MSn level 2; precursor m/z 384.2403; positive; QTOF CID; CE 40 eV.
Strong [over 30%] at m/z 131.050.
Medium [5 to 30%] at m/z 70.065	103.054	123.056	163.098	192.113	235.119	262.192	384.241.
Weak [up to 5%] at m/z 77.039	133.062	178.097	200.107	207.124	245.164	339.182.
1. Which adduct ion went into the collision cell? [M+H]+
2. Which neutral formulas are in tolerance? C15H35Cl2N7 (-0.2 ppm), C18H38FNO2S2 (+0.6 ppm), C12H31FN9O2P (+2.1 ppm), C21H29N5O2 (+2.3 ppm), C18H39ClNO3P (-6.7 ppm); 35 CHNOPSFCl formulas within 10 ppm
3. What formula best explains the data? C21H29N5O2
4. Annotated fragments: 262.192 C15H24N3O+; 235.119 C11H15N4O2+; 192.113 C10H14N3O+; 163.098 C8H11N4+; 131.050 C9H7O+; 123.056 C6H7N2O+; 103.054 C8H7+; 70.065 C4H8N+
5. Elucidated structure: CCc1cc(C(=O)NC2CCN(C(=O)c3ccc(CCN(C)C)cc3)C2)[nH]n1
